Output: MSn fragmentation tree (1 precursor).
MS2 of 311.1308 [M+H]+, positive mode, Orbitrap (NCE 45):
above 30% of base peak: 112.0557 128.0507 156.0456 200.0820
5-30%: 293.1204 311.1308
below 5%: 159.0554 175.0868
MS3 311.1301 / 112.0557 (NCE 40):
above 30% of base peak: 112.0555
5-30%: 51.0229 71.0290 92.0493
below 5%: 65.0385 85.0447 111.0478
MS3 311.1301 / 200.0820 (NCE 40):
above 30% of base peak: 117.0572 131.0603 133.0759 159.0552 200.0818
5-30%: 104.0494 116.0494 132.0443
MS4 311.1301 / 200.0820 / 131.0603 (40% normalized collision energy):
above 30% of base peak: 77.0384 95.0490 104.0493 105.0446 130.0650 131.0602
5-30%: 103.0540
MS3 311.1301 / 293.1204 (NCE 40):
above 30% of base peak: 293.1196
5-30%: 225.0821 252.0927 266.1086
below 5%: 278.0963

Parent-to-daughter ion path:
C17H16FN4O+, minus C11H9N3O gives C6H7FN+
C17H16FN4O+, minus C6H6FN gives C11H10N3O+
C17H16FN4O+, minus H2O gives C17H14FN4+
Formula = C17H15FN4O
Smiles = Cc1cc(NC(=O)c2ccc(F)c(C)n2)n(-c2ccccc2)n1
